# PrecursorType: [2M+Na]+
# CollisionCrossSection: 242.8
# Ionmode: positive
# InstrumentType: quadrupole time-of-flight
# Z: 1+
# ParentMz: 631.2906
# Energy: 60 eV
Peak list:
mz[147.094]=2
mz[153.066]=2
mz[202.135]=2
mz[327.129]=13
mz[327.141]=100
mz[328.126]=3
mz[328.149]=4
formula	C13H19F3N4O
smiles	O=C(CCn1cccn1)NC1CCCN(CC(F)(F)F)C1
